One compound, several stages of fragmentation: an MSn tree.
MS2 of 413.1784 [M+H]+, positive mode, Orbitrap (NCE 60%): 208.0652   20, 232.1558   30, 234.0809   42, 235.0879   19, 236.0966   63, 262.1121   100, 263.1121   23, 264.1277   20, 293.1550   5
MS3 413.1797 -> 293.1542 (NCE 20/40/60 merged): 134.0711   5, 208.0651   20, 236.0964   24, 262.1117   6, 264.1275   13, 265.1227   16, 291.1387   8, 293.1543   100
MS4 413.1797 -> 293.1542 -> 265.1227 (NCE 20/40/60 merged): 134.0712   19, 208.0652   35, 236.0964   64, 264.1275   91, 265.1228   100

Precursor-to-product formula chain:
C17H29N6O2S2+ -(C4H8O2S)-> C13H21N6S+ -(C2H4)-> C11H17N6S+
Question: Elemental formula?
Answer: C17H28N6O2S2
Question: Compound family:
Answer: Organosulfur compounds > Thioethers > Aryl thioethers
Question: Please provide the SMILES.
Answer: CCCCS(=O)(=O)N1CCc2c(c(-c3nnc(SCC)n3CC)nn2C)C1
